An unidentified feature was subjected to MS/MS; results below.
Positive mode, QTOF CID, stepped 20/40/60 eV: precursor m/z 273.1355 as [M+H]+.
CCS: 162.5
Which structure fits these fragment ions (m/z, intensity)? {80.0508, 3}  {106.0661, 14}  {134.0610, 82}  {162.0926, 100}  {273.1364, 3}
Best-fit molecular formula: C14H16N4O2. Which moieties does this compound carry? amide, pyridine, pyrazole. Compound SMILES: O=C(NC1CCCOC1c1ccncc1)c1cc[nH]n1. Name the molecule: N-[(2R,3S)-2-(pyridin-4-yl)oxan-3-yl]-1H-pyrazole-3-carboxamide.
